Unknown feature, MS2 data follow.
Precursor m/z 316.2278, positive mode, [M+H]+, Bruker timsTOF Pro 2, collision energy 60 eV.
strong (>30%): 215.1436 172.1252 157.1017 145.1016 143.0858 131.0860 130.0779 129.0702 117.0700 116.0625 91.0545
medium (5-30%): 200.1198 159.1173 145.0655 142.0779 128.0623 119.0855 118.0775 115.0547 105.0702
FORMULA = C20H29NO2
RDBE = 7
SMILES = CC1(C)CCC(C)(C)c2cc(C(=O)N3CCCC(O)C3)ccc21
NAME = 1-(5,5,8,8-tetramethyl-5,6,7,8-tetrahydronaphthalene-2-carbonyl)piperidin-3-ol
